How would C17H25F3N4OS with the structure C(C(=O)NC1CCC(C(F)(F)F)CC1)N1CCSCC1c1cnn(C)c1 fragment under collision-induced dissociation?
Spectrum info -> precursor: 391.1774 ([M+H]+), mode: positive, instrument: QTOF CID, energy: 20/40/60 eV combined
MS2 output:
30-100% at m/z 391.1773 [C17H26F3N4OS+], 139.0334.
5-30% at m/z 309.1246 [C13H20F3N2OS+], 283.1093 [C11H18F3N2OS+], 167.0648, 112.0224, 109.0768, 106.0533, 105.0454, 95.0610.
0-5% at m/z 331.1747 [C15H22F3N4O+], 237.1220 [C10H19F2N2S+], 124.0100, 88.0221 [C3H6NS+].
Collision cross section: 192.2
